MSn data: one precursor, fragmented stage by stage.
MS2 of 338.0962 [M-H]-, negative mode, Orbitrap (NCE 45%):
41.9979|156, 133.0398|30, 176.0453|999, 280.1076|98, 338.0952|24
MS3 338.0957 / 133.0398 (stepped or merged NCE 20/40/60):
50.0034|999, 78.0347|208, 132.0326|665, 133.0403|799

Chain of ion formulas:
C18H16N3O2S-, minus C11H11NOS gives C7H5N2O-
FORMULA: C18H17N3O2S
SMILES: Cc1ccc(-c2nc(NC(=O)c3ccc(=O)n(C)c3)sc2C)cc1
